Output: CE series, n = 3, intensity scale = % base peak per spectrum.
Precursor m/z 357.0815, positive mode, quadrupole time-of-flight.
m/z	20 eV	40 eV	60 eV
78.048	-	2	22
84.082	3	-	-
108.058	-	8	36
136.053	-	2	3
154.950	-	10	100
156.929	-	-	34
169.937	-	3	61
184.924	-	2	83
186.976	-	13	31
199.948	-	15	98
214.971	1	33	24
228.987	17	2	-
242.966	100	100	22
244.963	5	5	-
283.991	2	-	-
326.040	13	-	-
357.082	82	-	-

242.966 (C9H8BrO3+) rules the low-energy spectrum, and 154.950 (C6H4Br+) rules the high-energy one.
Adduct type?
[M+H]+
Interpreted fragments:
326.040 C14H17BrNO3+; 242.966 C9H8BrO3+; 214.971 C8H8BrO2+; 199.948 C7H5BrO2+; 186.976 C7H8BrO+; 169.937 C6H3BrO+; 154.950 C6H4Br+; 108.058 C7H8O+
Which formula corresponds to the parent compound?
C15H21BrN2O3
Tentative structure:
CNC1CCN(C(=O)c2cc(OC)c(Br)c(OC)c2)CC1
